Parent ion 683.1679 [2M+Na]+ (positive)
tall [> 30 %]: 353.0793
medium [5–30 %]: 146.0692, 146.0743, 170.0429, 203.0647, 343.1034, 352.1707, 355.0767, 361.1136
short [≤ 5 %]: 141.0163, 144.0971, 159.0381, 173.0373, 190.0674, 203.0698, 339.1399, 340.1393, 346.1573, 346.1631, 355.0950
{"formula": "C13H18N2O6S", "precursor_ion": "C26H36N4NaO12S2+", "rdbe": "6", "smiles": "CNS(=O)(=O)c1ccc(C(=O)N2CC(C)C(C(=O)OC)C2)o1", "instrument": "Bruker timsTOF Pro 2", "collision_energy": "stepped 20/40/60 eV", "ccs": "252.3"}
